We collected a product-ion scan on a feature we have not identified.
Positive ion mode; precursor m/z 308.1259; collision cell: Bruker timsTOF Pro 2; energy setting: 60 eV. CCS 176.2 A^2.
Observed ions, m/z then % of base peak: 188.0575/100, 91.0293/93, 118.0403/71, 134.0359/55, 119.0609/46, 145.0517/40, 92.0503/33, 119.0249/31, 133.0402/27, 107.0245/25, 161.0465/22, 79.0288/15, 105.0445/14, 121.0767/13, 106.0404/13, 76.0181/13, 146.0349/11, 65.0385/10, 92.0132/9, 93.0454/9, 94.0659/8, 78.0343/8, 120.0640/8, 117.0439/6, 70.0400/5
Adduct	[M+H]+
Formula	C15H13N7O
Rdbe	13
Smiles	O=C(Nc1ccc(-n2cncn2)cn1)c1ccnc(C2CC2)n1
